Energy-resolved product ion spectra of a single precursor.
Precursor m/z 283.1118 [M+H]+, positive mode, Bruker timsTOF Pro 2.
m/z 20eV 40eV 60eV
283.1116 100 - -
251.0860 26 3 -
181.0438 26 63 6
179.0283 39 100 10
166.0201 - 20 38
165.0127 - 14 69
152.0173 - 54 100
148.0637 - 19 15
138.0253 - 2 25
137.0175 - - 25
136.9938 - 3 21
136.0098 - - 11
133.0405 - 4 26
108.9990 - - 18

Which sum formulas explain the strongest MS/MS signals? 251.0860 C12H15N2O2S+, 181.0438 C8H9N2OS+, 179.0283 C8H7N2OS+, 166.0201 C7H6N2OS+, 165.0127 C7H5N2OS+, 148.0637 C8H8N2O+, 138.0253 C6H6N2S+, 137.0175 C6H5N2S+
Give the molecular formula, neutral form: C13H18N2O3S
Molecular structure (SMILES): O(C)c1ccc2nc(SCC(COC)OC)[nH]c2c1
